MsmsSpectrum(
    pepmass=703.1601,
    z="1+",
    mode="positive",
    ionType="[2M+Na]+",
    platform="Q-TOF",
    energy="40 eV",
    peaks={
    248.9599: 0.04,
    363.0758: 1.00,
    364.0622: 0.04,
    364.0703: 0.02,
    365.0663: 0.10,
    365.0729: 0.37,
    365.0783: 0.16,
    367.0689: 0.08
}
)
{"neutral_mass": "340.0858", "formula": "C15H18Cl2N4O", "precursor_ion": "C30H36Cl4N8NaO2+", "fragments": "248.9599 C9H4Cl2N2NaO+", "rdbe": "8", "smiles": "CC1CN(C)CCN1C(=O)Cc1cn2cc(Cl)cc(Cl)c2n1"}
